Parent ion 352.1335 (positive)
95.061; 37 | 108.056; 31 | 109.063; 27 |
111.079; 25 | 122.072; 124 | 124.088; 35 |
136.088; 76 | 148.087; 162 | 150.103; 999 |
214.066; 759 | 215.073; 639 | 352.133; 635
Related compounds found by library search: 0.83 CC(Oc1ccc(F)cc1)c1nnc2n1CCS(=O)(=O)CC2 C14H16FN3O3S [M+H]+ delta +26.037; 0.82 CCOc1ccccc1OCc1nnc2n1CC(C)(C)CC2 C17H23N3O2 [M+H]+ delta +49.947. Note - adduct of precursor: [M+H]+. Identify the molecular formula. C16H21N3O4S. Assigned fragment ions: 150.103 C8H12N3+, 148.087 C8H10N3+, 136.088 C7H10N3+, 124.088 C6H10N3+, 122.072 C6H8N3+, 108.056 C5H6N3+. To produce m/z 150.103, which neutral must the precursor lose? C8H10O4S. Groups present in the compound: sulfone, benzene ring. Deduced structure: CCOc1ccc(OC(C)c2nnc3n2CCS(=O)(=O)CC3)cc1. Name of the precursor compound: 3-[1-(4-ethoxyphenoxy)ethyl]-5H,6H,8H,9H-7lambda6-[1,2,4]triazolo[4,3-d][1,4]thiazepine-7,7-dione. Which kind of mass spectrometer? Bruker timsTOF Pro 2. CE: 20/40/60 eV combined. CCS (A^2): 184.6.
